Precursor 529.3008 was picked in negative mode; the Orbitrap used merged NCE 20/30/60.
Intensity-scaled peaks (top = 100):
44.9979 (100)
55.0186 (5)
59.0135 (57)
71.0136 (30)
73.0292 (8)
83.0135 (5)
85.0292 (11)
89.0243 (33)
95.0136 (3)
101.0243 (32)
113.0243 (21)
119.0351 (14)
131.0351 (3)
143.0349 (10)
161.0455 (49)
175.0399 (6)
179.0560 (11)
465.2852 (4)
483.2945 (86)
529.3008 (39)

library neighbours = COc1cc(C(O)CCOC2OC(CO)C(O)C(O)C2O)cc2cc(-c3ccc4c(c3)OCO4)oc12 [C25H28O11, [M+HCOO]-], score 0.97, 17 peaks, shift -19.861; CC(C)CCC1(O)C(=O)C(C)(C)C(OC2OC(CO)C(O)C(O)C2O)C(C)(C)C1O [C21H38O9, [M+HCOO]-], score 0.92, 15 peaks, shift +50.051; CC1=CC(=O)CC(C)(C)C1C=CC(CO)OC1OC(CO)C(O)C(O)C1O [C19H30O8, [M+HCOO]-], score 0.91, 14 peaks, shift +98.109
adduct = [M+HCOO]-
candidate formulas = C24H50Cl2N2OS (+1.0 ppm), C27H43ClF2N2O (-1.2 ppm), C26H44O8 (-2.1 ppm), C22H40N6O6 (+3.4 ppm); 49 CHNOPSFCl formulas within 5 ppm
formula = C26H44O8
class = Prenol lipids / Terpene glycosides
np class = Terpenoids > Diterpenoids
smiles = C=C1C(OC2OC(CO)C(O)C(O)C2O)CC2C(C)(C)C(O)CCC2(C)C1CCC(C)=CCO
